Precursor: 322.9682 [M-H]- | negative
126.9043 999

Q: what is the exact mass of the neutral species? 323.9760. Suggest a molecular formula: C12H9IN2O. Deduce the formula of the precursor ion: C12H8IN2O-. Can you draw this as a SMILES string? O=C(Nc1cccnc1)c1cccc(I)c1. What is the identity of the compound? 3-iodo-N-(pyridin-3-yl)benzamide. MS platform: Orbitrap ID-X. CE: NCE 60.
